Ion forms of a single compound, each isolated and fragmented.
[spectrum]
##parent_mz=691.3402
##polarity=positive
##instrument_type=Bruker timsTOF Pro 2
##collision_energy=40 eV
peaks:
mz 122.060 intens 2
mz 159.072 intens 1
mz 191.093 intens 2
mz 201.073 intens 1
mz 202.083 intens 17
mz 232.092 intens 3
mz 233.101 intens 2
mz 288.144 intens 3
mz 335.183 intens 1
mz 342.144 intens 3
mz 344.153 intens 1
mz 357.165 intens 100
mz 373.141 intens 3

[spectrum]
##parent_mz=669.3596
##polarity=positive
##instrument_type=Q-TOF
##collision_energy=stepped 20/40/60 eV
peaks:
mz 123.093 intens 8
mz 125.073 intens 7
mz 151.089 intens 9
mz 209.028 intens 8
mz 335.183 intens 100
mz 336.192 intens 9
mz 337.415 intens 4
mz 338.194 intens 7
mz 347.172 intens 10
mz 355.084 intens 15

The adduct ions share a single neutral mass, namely 334.1755 from 691.3402 as [2M+Na]+; 334.1762 from 669.3596 as [2M+H]+.
formula	C15H22N6O3
fragments	from the [2M+H]+ precursor, 335.183 C15H23N6O3+; 125.073 C6H9N2O+; 123.093 C7H11N2+
smiles	COC1CC(c2ncn[nH]2)N(C(=O)COc2c(C)nn(C)c2C)C1
